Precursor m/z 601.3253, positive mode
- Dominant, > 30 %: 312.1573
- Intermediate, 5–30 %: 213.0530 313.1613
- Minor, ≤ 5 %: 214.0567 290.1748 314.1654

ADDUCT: [2M+Na]+
FORMULA: C17H23NO3
GROUPS: carboxylic acid, amide, benzene ring
SMILES: CC(CC(=O)NC1CCCCC1)(C(=O)O)c1ccccc1
INSTRUMENT: Bruker timsTOF Pro 2
COLLISION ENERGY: stepped 20/40/60 eV
CCS: 249.4
